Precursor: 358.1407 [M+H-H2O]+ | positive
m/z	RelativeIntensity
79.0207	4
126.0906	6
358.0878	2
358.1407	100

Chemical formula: C19H17N7O2
Compute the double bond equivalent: 15
Q: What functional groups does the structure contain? amide; aniline nitrogen; benzene ring
Elucidated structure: Cc1ccc(Nc2nc3nonc3nc2NNC(=O)c2ccccc2)cc1C
Instrument: Orbitrap ID-X
Which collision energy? NCE 20
